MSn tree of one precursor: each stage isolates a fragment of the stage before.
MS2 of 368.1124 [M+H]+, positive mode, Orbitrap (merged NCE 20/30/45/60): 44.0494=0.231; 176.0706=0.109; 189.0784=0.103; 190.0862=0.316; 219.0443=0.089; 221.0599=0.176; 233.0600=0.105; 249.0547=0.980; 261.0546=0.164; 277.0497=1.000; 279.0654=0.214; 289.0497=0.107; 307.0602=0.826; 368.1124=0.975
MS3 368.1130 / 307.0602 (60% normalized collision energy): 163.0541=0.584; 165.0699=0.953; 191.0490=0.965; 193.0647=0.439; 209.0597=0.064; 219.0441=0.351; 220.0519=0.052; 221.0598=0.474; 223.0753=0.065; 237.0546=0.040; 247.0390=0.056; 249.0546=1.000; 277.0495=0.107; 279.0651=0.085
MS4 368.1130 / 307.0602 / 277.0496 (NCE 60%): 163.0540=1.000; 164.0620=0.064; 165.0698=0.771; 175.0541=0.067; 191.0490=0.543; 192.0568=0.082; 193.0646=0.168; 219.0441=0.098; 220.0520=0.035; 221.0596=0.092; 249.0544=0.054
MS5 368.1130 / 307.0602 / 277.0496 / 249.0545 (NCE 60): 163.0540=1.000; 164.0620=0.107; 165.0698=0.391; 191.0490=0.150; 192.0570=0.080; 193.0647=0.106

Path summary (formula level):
C20H18NO6+, minus C2H7NO gives C18H11O5+, minus CH2O gives C17H9O4+, minus CO gives C16H9O3+
formula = C20H17NO6
class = Phthalide isoquinolines
smiles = CN1CCc2cc3c(cc2C1C1OC(=O)c2c1ccc1c2OCO1)OCO3
name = bicuculline
